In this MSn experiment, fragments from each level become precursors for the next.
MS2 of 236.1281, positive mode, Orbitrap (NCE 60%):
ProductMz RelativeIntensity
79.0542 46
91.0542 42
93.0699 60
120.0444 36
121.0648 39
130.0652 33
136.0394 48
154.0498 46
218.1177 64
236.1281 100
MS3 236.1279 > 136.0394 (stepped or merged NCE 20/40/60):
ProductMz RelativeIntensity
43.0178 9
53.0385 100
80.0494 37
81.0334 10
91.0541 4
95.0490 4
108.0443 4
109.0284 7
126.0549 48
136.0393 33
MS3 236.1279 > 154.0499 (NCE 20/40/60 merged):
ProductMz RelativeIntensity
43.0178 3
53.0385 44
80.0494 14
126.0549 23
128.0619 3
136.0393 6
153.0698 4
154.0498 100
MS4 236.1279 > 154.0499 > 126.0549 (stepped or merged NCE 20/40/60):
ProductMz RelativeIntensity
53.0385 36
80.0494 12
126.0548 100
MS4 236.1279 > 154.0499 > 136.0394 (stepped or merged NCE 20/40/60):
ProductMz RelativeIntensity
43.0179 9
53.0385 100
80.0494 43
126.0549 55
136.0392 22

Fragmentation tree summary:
C13H18NO3+ -(C6H12O)-> C7H6NO2+
C13H18NO3+ -(C6H10)-> C7H8NO3+ -(CO)-> C6H8NO2+
C13H18NO3+ -(C6H10)-> C7H8NO3+ -(H2O)-> C7H6NO2+
Question: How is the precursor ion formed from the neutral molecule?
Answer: [M+H]+
Question: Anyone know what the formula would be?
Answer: C13H17NO3
Question: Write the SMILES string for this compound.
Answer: CC(C)C1CCc2[nH]c(=O)c(C(=O)O)cc2C1
